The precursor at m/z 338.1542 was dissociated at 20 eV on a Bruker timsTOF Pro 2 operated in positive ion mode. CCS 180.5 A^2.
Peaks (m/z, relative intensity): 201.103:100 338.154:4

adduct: [M+H]+
candidate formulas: C16H23N3O3S (+2.7 ppm), C16H26ClF2NS (+7.9 ppm), C13H19N7O4 (-8.7 ppm); 47 CHNOPSFCl formulas within 10 ppm
formula: C16H23N3O3S
fragments: 201.103 C12H13N2O+
smiles: CCCCS(=O)(=O)NC(c1ccc(OC)cc1)c1nccn1C
name: N-[(4-methoxyphenyl)(1-methyl-1H-imidazol-2-yl)methyl]butane-1-sulfonamide
